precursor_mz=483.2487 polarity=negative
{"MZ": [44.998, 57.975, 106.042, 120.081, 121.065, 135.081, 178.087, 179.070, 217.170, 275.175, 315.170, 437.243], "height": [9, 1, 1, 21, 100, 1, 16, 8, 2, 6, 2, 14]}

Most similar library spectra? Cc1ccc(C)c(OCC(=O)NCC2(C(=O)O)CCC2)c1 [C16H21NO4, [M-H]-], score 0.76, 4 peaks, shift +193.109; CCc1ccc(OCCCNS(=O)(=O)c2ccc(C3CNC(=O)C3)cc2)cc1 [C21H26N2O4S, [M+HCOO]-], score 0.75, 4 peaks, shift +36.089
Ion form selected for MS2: [M+HCOO]-
Q: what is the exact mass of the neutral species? 438.2519
Possible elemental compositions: C21H43ClN2OS2 (-0.1 ppm), C21H35ClN6O2 (-1.2 ppm), C22H38F3O3P (-1.3 ppm), C24H33F3N2O2 (+2.5 ppm), C26H34N2O4 (-3.1 ppm); 42 CHNOPSFCl formulas within 5 ppm
Proposed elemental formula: C26H34N2O4
Peak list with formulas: 437.243 C26H33N2O4-, 275.175 C16H23N2O2-, 178.087 C10H12NO2-, 121.065 C8H9O-, 120.081 C8H10N-
Anyone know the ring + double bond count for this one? 11
Structure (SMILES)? c1(C)ccc(C)c(OCC(=O)NC2CCCCC2NC(=O)COc2cc(C)ccc2C)c1
Instrument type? Orbitrap ID-X, MSn scans merged into one pseudo-MS2
CE: NCE 15/20/40/60 merged
